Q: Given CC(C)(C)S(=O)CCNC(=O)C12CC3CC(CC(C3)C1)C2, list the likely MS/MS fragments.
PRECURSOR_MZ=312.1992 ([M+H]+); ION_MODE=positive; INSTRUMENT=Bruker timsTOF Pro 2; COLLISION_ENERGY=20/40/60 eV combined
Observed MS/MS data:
strong (>30%): 135.1178 206.1548 256.1376
medium (5-30%): 76.0226 312.1998
weak (<5%): 79.0552 93.0706 107.0860 180.1392
Collision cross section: 177.1
